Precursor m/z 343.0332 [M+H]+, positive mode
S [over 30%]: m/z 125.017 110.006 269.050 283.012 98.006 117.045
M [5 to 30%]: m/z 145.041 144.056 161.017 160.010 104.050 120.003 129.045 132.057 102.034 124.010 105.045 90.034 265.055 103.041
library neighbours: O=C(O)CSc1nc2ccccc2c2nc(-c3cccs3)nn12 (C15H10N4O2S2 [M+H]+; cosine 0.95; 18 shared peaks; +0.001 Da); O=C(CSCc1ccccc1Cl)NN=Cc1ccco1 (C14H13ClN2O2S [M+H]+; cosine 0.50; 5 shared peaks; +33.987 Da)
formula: C15H10N4O2S2
precursor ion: C15H11N4O2S2+
name: 2-{[2-(thiophen-3-yl)-[1,2,4]triazolo[1,5-c]quinazolin-5-yl]sulfanyl}acetic acid
smiles: O=C(O)CSc1nc2ccccc2c2nc(-c3ccsc3)nn12
instrument: Bruker timsTOF Pro 2
collision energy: 60 eV
ccs: 178.3
